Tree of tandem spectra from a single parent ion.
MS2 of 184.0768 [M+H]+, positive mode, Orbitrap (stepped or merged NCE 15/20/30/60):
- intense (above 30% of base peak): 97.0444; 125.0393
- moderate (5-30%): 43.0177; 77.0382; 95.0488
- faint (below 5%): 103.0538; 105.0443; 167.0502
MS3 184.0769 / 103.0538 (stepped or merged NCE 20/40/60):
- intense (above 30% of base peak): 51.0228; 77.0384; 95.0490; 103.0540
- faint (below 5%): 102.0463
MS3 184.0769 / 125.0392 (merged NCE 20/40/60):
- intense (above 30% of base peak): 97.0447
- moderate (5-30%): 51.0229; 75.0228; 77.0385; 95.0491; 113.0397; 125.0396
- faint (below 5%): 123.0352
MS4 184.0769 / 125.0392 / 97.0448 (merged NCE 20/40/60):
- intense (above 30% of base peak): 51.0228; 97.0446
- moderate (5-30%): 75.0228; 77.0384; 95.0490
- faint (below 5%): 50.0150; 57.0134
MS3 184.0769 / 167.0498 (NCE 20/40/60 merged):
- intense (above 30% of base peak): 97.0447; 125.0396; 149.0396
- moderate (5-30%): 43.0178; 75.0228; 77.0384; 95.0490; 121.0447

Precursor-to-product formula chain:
C9H11FNO2+, minus CH4FNO2 gives C8H7+
C9H11FNO2+, minus C2H5NO gives C7H6FO+, minus CO gives C6H6F+
C9H11FNO2+, minus H3N gives C9H8FO2+
{"formula": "C9H10FNO2", "smiles": "NC(CC(=O)O)c1cccc(F)c1"}
